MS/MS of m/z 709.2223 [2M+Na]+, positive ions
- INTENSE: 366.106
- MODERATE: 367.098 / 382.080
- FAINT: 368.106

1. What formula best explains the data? C17H17N3O5
2. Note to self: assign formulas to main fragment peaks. 366.106 C17H17N3NaO5+
3. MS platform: Bruker timsTOF Pro 2
4. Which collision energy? 20 eV
5. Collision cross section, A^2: 251.9
